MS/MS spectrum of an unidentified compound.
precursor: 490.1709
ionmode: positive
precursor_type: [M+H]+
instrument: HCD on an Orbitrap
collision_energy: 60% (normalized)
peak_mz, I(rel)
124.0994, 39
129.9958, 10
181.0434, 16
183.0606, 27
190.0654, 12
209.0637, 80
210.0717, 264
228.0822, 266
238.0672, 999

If [M+H]+ is correct, the neutral compound is 490.1709 - 1.0073 = 489.1636 Da.
164 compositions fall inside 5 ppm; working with C26H24FN5O2S (+0.3 ppm; RDBE 17).
Working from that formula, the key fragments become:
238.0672 C15H9FNO+, loss of C11H16N4OS
210.0717 C14H9FN+, loss of C12H16N4O2S
Rough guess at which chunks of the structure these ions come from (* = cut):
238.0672 *C(=O)c1ccc2c(ccn2-c2ccc(F)cc2)c1
210.0717 *c1ccc2c(ccn2-c2ccc(F)cc2)c1
Assigned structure O=C(c1ccc2c(ccn2-c2ccc(F)cc2)c1)N1CC(N2CCN(C(=O)c3nccs3)CC2)C1; molecular formula C26H24FN5O2S.
